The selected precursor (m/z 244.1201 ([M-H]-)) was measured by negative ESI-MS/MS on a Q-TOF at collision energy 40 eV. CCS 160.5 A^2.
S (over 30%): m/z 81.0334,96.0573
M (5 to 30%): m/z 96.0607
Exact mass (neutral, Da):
245.1277
Assigned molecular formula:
C12H15N5O
Fragment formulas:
96.0573 C4H6N3-
Best-matching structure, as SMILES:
Cc1cccnc1CNC(=O)Nc1ccnn1C
Exam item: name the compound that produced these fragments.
3-(1-methyl-1H-pyrazol-5-yl)-1-[(3-methylpyridin-2-yl)methyl]urea
